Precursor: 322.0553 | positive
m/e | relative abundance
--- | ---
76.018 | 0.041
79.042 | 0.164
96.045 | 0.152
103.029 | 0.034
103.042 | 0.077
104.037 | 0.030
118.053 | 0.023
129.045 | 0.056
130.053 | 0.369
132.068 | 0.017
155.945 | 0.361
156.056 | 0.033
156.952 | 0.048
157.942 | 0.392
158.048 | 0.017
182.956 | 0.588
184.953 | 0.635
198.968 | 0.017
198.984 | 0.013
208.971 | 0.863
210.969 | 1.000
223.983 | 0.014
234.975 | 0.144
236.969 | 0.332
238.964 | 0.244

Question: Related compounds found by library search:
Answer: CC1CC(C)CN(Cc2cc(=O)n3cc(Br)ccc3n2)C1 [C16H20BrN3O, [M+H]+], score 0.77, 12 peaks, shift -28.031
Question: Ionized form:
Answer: [M+H]+
Question: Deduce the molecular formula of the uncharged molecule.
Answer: C14H16BrN3O
Question: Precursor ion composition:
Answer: C14H17BrN3O+
Question: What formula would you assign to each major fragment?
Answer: 208.971 C8H6BrN2+, 156.056 C9H6N3+, 130.053 C8H6N2+, 129.045 C8H5N2+
Question: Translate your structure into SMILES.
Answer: CN(Cc1cc(=O)n2cc(Br)ccc2n1)CC1CC1
Question: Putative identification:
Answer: 7-bromo-2-{[(cyclopropylmethyl)(methyl)amino]methyl}-4H-pyrido[1,2-a]pyrimidin-4-one
Question: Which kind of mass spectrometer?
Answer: Bruker timsTOF Pro 2
Question: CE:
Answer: 60 eV
Question: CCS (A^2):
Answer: 167.2
